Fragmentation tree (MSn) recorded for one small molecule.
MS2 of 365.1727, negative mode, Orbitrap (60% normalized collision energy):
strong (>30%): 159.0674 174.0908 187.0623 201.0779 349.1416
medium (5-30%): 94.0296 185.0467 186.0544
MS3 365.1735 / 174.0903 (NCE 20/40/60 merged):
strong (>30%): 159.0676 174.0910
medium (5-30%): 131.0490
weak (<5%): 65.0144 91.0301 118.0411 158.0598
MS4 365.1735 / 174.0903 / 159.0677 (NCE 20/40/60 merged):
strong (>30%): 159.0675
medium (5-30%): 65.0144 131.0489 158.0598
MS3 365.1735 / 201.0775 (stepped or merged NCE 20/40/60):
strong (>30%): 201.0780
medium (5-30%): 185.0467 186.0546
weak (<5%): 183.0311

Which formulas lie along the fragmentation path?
C19H21N6O2-, minus C10H11N2O2 gives C9H10N4-, minus CH3 gives C8H7N4-
C19H21N6O2-, minus C9H12N2O gives C10H9N4O-
{"adduct": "[M-H]-", "formula": "C19H22N6O2", "name": "N-[2-(dimethylamino)-1H-1,3-benzodiazol-5-yl]-5-(morpholin-4-yl)pyridine-3-carboxamide", "smiles": "C1CN(c2cncc(C(=O)Nc3ccc4nc(N(C)C)[nH]c4c3)c2)CCO1"}
